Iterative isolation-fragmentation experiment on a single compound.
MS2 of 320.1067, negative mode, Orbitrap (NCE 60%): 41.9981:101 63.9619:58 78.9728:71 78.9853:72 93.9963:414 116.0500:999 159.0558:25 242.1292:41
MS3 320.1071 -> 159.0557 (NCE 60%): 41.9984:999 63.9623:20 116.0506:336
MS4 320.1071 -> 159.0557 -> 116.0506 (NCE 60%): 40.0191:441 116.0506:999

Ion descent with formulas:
C15H18N3O3S- -(C6H11NO2S)-> C9H7N2O- -(CHNO)-> C8H6N-
1. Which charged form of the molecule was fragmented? [M-H]-
2. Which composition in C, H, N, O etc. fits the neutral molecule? C15H19N3O3S
3. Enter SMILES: CS(=O)(=O)N1CCCC(NC(=O)c2cc3ccccc3[nH]2)C1
